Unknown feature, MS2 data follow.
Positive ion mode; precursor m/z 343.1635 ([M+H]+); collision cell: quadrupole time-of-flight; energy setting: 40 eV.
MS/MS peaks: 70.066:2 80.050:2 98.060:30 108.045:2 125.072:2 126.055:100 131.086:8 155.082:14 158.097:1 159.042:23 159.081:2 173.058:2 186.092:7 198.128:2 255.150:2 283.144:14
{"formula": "C17H21F3N2O2", "rdbe": "7", "groups": "amide; lactam; benzene ring; trifluoromethyl", "smiles": "CC(C)(CNC(=O)C1CCNC(=O)C1)c1ccc(C(F)(F)F)cc1", "name": "N-{2-methyl-2-[4-(trifluoromethyl)phenyl]propyl}-2-oxopiperidine-4-carboxamide"}
